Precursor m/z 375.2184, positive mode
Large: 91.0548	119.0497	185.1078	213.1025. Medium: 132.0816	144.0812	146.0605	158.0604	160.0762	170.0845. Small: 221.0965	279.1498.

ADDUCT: [M+H]+
FORMULA: C23H26N4O
SMILES: Cc1cc(C)n(Cc2cccc(C(=O)N3CC(N)C(c4ccccc4)C3)c2)n1
INSTRUMENT: Bruker timsTOF Pro 2
COLLISION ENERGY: 40 eV
CCS: 202.2
